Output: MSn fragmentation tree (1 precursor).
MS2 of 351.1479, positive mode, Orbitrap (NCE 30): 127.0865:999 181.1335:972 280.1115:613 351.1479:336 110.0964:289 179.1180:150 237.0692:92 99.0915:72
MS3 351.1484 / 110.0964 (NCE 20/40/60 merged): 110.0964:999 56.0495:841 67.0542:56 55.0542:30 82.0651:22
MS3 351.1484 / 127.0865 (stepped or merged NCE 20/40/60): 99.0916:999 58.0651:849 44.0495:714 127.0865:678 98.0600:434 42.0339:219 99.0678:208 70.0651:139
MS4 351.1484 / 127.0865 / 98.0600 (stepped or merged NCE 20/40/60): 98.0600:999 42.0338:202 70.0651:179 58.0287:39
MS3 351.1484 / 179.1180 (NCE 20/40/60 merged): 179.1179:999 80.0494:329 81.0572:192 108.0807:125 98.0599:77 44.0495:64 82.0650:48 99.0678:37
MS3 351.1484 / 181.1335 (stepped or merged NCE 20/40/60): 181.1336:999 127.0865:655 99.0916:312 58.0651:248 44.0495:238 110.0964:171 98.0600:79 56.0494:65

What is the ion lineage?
C16H23N4O3S+, minus C9H11N3O3S gives C7H12N+
C16H23N4O3S+, minus C10H12N2O2S gives C6H11N2O+, minus CH3N gives C5H8NO+
C16H23N4O3S+, minus C6H8N2O2S gives C10H15N2O+
C16H23N4O3S+, minus C6H6N2O2S gives C10H17N2O+
- Name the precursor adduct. [M+H]+
- Which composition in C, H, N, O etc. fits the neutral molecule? C16H22N4O3S
- Annotation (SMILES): CN1CCC(N2CCC(NC(=O)c3ccc(C(N)=O)s3)CC2)C1=O
